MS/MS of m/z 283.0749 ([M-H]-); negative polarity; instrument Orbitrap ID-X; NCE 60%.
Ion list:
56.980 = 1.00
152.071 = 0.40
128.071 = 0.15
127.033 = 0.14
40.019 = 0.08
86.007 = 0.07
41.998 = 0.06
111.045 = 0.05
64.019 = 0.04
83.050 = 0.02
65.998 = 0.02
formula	C12H16N2O4S
groups	carboxylic acid; amide; thiazole
smiles	O=C(O)c1csc(CCNC(=O)C2CCCCO2)n1
